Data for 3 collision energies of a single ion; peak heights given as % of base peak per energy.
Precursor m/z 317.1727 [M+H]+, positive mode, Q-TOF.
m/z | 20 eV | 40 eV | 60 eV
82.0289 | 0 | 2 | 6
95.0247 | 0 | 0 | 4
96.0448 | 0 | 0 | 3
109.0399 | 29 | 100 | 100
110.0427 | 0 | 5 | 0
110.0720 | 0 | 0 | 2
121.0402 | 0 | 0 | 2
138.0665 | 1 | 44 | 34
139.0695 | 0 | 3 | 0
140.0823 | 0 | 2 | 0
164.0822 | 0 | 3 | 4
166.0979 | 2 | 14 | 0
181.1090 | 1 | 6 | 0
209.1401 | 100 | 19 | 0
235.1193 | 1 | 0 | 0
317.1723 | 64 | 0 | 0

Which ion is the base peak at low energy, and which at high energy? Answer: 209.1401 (C10H17N4O+) and 109.0399 (C5H5N2O+), respectively.
{"formula": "C15H20N6O2", "smiles": "CCOc1ccnc(N2CCN(C(=O)c3cn[nH]c3C)CC2)n1"}
